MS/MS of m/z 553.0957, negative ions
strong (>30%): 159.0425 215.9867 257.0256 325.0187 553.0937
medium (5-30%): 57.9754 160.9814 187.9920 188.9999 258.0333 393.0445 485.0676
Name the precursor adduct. [M-H]-. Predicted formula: C27H18F4N4O3S. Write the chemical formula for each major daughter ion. 215.9867 C9H2N3O2S-; 187.9920 C8H2N3OS-; 159.0425 C8H6F3-. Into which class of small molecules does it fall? Organooxygen compounds / Ethers. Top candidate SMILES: N#Cc1c(Oc2ccc(F)c(NC(=O)Cc3cccc(C(F)(F)F)c3)c2)ccc2nc(NC(=O)C3CC3)sc12. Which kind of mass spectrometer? Orbitrap ID-X, MSn scans merged into one pseudo-MS2. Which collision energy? NCE 20/40/45/60 merged.
